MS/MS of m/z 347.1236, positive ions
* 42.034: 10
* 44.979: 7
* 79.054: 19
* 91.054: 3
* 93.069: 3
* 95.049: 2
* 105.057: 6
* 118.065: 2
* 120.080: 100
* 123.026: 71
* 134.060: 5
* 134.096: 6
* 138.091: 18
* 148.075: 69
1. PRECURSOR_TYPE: [M+H]+
2. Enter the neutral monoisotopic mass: 346.1174
3. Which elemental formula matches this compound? C18H22N2OS2
4. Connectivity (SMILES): CN(C)c1cccc(C(=O)N2CCSC(c3cccs3)CC2)c1
5. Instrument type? Orbitrap ID-X
6. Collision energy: NCE 60
